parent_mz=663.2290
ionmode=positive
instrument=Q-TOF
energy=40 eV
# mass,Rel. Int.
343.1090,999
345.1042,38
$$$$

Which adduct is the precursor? [2M+Na]+. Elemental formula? C16H20N2O3S.
